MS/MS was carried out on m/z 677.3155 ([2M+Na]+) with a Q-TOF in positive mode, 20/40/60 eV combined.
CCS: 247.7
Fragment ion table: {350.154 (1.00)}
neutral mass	327.1635
precursor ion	C40H44F2N2NaO4+
formula	C20H22FNO2
rdbe	10
groups	amide; alcohol; benzene ring; aryl fluoride
smiles	Cc1ccc(F)c(CN(C)C(=O)C2(O)CCc3ccccc3C2)c1
